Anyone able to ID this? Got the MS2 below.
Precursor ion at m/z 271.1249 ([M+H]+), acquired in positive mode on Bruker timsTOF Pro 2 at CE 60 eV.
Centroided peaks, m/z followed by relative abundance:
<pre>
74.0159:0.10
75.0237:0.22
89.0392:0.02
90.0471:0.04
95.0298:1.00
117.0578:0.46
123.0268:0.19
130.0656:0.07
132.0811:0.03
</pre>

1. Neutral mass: 270.1168
2. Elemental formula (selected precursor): C16H16FN2O+
3. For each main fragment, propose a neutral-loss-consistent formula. 132.0811 C9H10N+; 130.0656 C9H8N+; 117.0578 C8H7N+; 95.0298 C6H4F+
4. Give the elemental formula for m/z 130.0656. C9H8N+
5. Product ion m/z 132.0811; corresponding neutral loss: C7H6FNO
6. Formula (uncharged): C16H15FN2O
7. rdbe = 10
8. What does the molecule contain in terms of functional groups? amide; benzene ring; pyridine; pyrrolidine; aryl fluoride
9. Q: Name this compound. 2-[1-(3-fluorobenzoyl)pyrrolidin-2-yl]pyridine
10. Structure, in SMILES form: O=C(c1cccc(F)c1)N1CCCC1c1ccccn1
